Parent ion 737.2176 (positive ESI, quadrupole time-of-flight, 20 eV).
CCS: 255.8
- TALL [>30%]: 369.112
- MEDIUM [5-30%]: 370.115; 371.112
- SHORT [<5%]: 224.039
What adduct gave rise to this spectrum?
[2M+H]+
Neutral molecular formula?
C16H20N2O6S
Annotated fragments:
369.112 C16H21N2O6S+
Contained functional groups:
carboxylic acid, amide, aniline nitrogen, sulfonamide, benzene ring, morpholine
Resolved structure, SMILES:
O=S1(=O)CCCN1c1ccc(C(=O)N2CCOC(CC(=O)O)C2)cc1
